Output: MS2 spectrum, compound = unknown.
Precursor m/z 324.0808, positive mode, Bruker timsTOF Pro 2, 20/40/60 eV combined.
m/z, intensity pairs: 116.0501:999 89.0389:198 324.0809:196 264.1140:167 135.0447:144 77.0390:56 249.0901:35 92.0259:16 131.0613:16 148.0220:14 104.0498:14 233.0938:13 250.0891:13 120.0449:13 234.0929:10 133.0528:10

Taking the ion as [M+H]+, the neutral mass is 324.0808 - 1.0073 = 323.0735 Da.
Neutral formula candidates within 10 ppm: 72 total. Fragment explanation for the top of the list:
C14H14FN3O3S -1.4 ppm, 100%
C17H13N3O2S +2.1 ppm, 100%
C15H18NO3PS -3.0 ppm, 100%
Fragment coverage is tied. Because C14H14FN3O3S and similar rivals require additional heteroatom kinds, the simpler C17H13N3O2S is chosen (+2.1 ppm; RDBE 13).
Reading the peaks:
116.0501 C8H6N+, loss of C9H8N2O2S
89.0389 C7H5+, loss of C10H9N3O2S
77.0390 C6H5+, loss of C11H9N3O2S; phenyl
For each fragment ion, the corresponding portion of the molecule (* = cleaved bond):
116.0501 *Cc1ccccc1C#N
89.0389 *Cc1ccccc1*
Structure: COc1ccccc1-c1nnc(SCc2ccccc2C#N)o1 (C17H13N3O2S).
